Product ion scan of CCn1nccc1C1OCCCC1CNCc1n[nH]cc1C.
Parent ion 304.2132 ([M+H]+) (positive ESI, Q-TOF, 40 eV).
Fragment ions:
81.046	21
95.061	999
109.077	44
124.087	42
135.092	62
163.124	24
181.134	415
Ion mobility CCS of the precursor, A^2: 173.7
